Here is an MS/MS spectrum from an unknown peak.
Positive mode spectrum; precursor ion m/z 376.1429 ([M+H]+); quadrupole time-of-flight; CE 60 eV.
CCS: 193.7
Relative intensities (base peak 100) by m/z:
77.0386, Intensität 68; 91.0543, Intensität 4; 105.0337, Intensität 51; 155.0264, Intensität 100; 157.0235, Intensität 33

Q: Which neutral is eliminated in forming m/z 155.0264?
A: C11H15N3O2
Q: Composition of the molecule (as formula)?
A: C19H22ClN3O3
Q: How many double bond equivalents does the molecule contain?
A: 10
Q: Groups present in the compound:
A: amide, methoxy, tertiary amine, benzene ring, aryl chloride
Q: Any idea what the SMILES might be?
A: CN(CC(=O)Nc1ccc(NC(C)=O)cc1)Cc1ccc(OC)c(Cl)c1
